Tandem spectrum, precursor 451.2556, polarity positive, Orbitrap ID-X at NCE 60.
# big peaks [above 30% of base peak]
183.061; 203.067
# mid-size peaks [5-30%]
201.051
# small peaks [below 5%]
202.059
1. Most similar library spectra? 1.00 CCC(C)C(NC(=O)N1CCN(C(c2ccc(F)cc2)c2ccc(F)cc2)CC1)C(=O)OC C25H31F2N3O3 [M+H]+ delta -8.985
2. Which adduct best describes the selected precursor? [M+H]+
3. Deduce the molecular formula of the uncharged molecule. C28H32F2N2O
4. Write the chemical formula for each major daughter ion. 203.067 C13H9F2+, 201.051 C13H7F2+, 183.061 C13H8F+
5. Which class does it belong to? Diphenylmethanes
6. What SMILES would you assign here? Fc1ccc(C(OCCN2CCN(CCCc3ccccc3)CC2)c2ccc(F)cc2)cc1
7. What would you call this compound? Vanoxerine
